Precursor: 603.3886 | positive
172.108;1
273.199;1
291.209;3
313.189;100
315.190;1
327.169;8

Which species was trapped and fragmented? [2M+Na]+
Deduce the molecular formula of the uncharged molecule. C17H26N2O2
Write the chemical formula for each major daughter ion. 313.189 C17H26N2NaO2+
Translate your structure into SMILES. Cc1cccc(C(C)CNC(=O)NCC2CCC(O)C2)c1
Instrument: Bruker timsTOF Pro 2
Energy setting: stepped 20/40/60 eV
Collision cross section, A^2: 243.1
